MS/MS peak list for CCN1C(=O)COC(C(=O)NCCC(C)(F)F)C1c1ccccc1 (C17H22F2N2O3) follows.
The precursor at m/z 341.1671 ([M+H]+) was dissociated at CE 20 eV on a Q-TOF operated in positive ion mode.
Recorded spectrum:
86.060 / 30%
114.055 / 4%
134.097 / 6%
148.113 / 6%
204.103 / 3%
206.118 / 100%
210.110 / 4%
232.098 / 9%
268.114 / 5%
296.109 / 4%
341.167 / 16%
